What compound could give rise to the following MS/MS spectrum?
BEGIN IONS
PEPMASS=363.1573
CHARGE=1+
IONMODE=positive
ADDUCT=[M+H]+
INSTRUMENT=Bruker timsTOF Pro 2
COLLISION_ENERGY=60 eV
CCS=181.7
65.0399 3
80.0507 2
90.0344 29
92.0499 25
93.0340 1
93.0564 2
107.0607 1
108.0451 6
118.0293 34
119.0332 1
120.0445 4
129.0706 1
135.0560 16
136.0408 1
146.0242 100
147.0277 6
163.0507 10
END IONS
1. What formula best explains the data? C19H18N6O2
2. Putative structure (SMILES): NC(=O)Nc1cccc(C(=O)N2CC(n3cc(-c4ccccc4)nn3)C2)c1
